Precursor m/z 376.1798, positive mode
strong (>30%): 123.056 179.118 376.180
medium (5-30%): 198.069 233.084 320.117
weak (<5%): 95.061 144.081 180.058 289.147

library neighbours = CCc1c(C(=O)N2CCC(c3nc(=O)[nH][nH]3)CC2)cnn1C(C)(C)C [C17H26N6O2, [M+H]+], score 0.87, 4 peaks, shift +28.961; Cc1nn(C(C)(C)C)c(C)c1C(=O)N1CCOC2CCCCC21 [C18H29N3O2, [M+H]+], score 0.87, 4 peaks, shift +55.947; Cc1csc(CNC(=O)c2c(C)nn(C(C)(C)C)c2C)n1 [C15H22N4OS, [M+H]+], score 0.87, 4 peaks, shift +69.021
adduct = [M+H]+
candidate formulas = C13H25F4N5OS (+2.5 ppm), C20H26ClN3O2 (+3.1 ppm), C12H31Cl2N7S (-3.6 ppm); 72 CHNOPSFCl formulas within 10 ppm
formula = C20H26ClN3O2
precursor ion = C20H27ClN3O2+
smiles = CCc1c(C(=O)N2CCOC(c3ccccc3Cl)C2)cnn1CC(C)C
name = 2-(2-chlorophenyl)-4-[5-ethyl-1-(2-methylpropyl)-1H-pyrazole-4-carbonyl]morpholine
instrument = Bruker timsTOF Pro 2
collision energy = stepped 20/40/60 eV
ccs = 191.1
